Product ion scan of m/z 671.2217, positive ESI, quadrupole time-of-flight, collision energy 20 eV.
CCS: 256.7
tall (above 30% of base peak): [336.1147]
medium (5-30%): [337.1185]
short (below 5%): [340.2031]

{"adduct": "[2M+H]+", "formula": "C19H14FN3O2"}
